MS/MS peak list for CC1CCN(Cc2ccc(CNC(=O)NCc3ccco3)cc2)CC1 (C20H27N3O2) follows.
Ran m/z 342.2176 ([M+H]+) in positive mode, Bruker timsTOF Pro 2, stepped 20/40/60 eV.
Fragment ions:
81.034:546 91.054:889 96.045:228 119.073:326 120.081:139 139.051:608 146.061:313 342.218:999
CCS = 191.4
